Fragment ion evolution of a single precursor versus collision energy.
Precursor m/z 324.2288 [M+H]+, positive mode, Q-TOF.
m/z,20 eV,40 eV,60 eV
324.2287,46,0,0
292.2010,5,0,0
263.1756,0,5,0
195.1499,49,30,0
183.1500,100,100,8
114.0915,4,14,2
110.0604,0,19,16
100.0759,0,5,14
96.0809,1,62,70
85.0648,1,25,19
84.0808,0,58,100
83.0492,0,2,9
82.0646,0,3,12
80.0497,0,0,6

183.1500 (C10H19N2O+) is most intense at low collision energy but is overtaken by 84.0808 (C5H10N+) at high collision energy.
Fragment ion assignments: 195.1499 C11H19N2O+, 183.1500 C10H19N2O+, 114.0915 C6H12NO+, 110.0604 C6H8NO+, 100.0759 C5H10NO+, 96.0809 C6H10N+, 85.0648 C5H9O+, 84.0808 C5H10N+
Proposed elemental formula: C17H29N3O3
Give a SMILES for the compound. COC1(C(=O)N2CCCC(N3CCCCC3=O)C2)CCNCC1
